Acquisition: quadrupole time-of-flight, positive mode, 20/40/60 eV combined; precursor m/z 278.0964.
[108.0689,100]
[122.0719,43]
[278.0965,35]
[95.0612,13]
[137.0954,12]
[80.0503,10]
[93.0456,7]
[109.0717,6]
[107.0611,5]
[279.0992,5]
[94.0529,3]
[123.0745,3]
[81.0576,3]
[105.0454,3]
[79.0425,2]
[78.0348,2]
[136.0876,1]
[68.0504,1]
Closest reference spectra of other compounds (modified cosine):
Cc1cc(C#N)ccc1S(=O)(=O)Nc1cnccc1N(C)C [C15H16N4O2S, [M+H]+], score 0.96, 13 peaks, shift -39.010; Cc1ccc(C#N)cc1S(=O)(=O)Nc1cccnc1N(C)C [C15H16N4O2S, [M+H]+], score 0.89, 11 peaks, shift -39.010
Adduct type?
[M+H]+
Which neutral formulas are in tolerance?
C13H15N3O2S (+2.3 ppm), C18H12FNO (-4.2 ppm), C10H14ClF2N5 (-5.3 ppm), C15H16ClNO2 (+7.8 ppm), C7H15ClF3N5O (-9.4 ppm); 31 CHNOPSFCl formulas within 10 ppm
Give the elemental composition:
C13H15N3O2S
Note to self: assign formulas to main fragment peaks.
122.0719 C6H8N3+; 108.0689 C6H8N2+; 95.0612 C5H7N2+
Any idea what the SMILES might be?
CN(C)c1ccncc1NS(=O)(=O)c1ccccc1
Library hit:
N-[4-(dimethylamino)pyridin-3-yl]benzenesulfonamide
